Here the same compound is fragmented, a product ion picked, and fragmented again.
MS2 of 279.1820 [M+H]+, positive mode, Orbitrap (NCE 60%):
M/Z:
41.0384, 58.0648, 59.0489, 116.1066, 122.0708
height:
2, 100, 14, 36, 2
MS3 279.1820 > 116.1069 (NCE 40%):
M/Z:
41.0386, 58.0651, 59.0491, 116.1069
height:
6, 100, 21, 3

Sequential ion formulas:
C14H23N4O2+ -(C8H9N3O)-> C6H14NO+
Formula: C14H22N4O2
Smiles: CCN(Cc1cc(-c2cnn(C)c2C)no1)C(C)CO
